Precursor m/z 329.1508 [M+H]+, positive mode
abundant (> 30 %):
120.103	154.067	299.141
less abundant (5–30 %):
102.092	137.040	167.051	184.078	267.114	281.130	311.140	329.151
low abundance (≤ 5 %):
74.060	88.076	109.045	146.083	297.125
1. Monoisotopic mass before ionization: 328.1435
2. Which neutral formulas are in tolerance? C15H21FN2O5 (+0.2 ppm), C12H26Cl2N4O2 (+0.7 ppm), C9H22FN6O4P (+3.4 ppm), C10H25ClN6O2S (-4.0 ppm), C18H23ClF2O (+9.1 ppm); 50 CHNOPSFCl formulas within 10 ppm
3. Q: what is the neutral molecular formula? C15H21FN2O5
4. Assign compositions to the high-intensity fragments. 299.141 C14H20FN2O4+; 154.067 C8H9FNO+; 120.103 C5H14NO2+
5. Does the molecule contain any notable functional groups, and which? alcohol; methoxy; urea; benzene ring; aryl fluoride
6. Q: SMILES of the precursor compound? COCCC(CO)NC(=O)NCc1cc(F)cc2c1OCOC2
7. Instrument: Bruker timsTOF Pro 2
8. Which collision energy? 20 eV
9. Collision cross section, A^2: 171.9
